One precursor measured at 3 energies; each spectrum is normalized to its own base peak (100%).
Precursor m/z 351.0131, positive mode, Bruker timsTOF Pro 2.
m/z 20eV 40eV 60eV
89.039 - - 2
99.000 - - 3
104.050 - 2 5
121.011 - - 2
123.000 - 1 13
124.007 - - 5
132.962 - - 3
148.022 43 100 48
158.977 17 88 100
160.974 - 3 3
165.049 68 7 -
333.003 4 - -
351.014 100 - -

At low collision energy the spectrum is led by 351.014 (C16H13Cl2N2OS+); at high energy, 158.977 (C7H5Cl2+) takes over.
Name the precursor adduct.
[M+H]+
Chemical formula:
C16H12Cl2N2OS
Compound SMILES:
O=C(Cc1c(Cl)cccc1Cl)NCc1nc2ccccc2s1
